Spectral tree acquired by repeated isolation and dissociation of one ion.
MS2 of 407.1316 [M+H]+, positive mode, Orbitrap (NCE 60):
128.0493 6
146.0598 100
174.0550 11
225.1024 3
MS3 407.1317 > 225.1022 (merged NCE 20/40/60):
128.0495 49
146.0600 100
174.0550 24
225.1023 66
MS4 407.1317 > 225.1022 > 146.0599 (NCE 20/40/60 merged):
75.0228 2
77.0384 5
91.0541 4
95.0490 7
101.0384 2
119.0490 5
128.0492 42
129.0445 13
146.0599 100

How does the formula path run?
C22H17F2N4O2+ -(C8H4F2N2O)-> C14H13N2O+
FORMULA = C22H16F2N4O2
SMILES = c1ccc2c(C(=O)N3CCCC3c3nc(-c4ccc(F)cc4F)no3)nccc2c1
NAME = 1-{2-[3-(2,4-DIFLUOROPHENYL)-1,2,4-OXADIAZOL-5-YL]PYRROLIDINE-1-CARBONYL}ISOQUINOLINE
